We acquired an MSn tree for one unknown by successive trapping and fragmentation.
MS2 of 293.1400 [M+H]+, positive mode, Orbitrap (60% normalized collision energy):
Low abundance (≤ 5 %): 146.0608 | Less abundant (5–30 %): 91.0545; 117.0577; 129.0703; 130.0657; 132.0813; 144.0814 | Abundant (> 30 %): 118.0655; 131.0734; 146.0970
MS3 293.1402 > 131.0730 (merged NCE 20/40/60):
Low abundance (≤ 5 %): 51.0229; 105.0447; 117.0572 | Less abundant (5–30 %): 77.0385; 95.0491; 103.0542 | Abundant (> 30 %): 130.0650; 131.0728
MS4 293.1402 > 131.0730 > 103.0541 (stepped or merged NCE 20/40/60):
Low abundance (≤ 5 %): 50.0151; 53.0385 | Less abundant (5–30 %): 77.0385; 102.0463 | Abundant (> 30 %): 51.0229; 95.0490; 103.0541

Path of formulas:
C17H17N4O+ -(C8H8N3O)-> C9H9N+ -(CH2N)-> C8H7+
Formula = C17H16N4O
Name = 2-(1H-benzotriazol-1-yl)-1-(2-methyl-2,3-dihydro-1H-indol-1-yl)ethanone
Smiles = O=C(Cn1nnc2ccccc21)N1c2ccccc2CC1C
